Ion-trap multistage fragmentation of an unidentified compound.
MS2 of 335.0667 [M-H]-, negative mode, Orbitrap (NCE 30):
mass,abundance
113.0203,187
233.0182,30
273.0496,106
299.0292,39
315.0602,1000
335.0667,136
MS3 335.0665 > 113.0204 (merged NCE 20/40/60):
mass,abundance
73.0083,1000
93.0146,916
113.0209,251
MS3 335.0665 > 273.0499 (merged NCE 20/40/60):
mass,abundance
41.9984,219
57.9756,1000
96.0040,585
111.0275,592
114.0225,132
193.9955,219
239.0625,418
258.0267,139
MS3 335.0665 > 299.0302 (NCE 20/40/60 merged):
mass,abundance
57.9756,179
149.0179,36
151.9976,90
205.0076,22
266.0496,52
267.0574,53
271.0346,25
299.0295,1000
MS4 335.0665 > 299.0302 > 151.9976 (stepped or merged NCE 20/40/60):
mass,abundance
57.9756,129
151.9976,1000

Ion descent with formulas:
C16H13F2N2O2S- -(C10H10N2O2S)-> C6H3F2-
C16H13F2N2O2S- -(C2H3FO)-> C14H10FN2OS-
C16H13F2N2O2S- -(CH5F)-> C15H8FN2O2S-
{"formula": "C16H14F2N2O2S", "smiles": "CC1(C)CC(=O)c2sc(NC(=O)c3c(F)cccc3F)nc2C1"}
